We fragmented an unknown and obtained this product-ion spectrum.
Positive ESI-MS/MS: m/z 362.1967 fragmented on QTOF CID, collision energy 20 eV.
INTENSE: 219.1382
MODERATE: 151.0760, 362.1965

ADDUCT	[M+H]+
FORMULA	C20H27NO5
SMILES	COc1ccc(C2(C(=O)N3CCC(C(=O)O)C3)CCCCC2)cc1OC
